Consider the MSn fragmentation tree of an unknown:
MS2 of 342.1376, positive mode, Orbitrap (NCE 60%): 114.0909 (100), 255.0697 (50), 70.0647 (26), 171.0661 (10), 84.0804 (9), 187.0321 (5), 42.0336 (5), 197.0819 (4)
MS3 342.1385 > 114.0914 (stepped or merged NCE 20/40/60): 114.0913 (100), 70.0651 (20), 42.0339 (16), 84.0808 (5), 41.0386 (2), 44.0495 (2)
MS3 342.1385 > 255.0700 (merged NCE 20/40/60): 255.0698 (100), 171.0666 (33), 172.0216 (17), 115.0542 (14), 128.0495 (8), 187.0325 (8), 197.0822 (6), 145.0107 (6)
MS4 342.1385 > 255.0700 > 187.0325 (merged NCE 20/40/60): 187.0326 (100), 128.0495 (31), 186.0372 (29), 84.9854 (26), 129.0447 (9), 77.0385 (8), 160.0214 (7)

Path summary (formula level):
C17H20N5OS+ -(C11H8N4S)-> C6H12NO+
C17H20N5OS+ -(C4H9NO)-> C13H11N4S+
1. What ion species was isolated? [M+H]+
2. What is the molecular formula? C17H19N5OS
3. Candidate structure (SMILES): c1ccc(-c2cc(SCCN3CCOCC3)n3ncnc3n2)cc1
